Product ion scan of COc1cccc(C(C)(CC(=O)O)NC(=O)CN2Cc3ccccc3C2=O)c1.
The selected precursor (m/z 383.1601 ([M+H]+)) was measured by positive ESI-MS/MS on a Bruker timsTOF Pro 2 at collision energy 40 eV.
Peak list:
MAJOR (over 30%): 146.0612
MODERATE (5 to 30%): 175.0767 / 174.0565 / 151.0767 / 147.0815 / 91.0551
MINOR (up to 5%): 117.0712
Collision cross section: 192.5
